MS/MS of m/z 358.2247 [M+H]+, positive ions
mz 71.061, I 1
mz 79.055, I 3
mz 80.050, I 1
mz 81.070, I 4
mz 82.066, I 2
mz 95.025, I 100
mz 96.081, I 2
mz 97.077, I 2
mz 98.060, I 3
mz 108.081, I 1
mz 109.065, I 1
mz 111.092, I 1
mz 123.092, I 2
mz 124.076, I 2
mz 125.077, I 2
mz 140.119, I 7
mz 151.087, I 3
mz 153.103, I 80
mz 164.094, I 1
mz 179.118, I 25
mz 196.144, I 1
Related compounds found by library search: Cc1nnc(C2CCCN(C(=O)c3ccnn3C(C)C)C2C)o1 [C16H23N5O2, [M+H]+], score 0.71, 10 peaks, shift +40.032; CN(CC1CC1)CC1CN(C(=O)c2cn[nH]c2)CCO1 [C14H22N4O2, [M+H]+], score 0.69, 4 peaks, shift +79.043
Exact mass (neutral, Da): 357.2165
Candidate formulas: C13H33Cl2N7 (-0.1 ppm), C19H27N5O2 (+2.7 ppm), C16H31N5O2S (-6.8 ppm), C14H25F2N9 (-7.5 ppm); 29 CHNOPSFCl formulas within 10 ppm
Identify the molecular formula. C19H27N5O2
What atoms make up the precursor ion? C19H28N5O2+
Please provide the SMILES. CCc1nnc(C2CCCN(C(=O)c3ccnn3C3CCCC3)C2C)o1
Which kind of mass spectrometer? Bruker timsTOF Pro 2
Collision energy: 60 eV
Collision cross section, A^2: 186.7
